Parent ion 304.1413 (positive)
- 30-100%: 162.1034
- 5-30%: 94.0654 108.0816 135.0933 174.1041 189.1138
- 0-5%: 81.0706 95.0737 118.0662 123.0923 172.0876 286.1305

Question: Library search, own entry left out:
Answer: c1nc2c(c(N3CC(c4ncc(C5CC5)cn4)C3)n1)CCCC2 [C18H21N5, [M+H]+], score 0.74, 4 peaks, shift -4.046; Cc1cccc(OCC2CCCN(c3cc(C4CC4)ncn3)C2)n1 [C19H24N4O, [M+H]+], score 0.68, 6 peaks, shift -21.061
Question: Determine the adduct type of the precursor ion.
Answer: [M+H]+
Question: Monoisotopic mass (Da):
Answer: 303.1331
Question: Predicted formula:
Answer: C14H17N5O3
Question: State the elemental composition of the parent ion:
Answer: C14H18N5O3+
Question: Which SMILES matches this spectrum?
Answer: Cc1nc(CC2CCCN(c3cnc(C(=O)O)cn3)C2)no1
Question: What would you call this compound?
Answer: 5-{3-[(5-methyl-1,2,4-oxadiazol-3-yl)methyl]piperidin-1-yl}pyrazine-2-carboxylic acid
Question: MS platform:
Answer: Bruker timsTOF Pro 2
Question: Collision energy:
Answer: 40 eV
Question: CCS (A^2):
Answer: 169.9
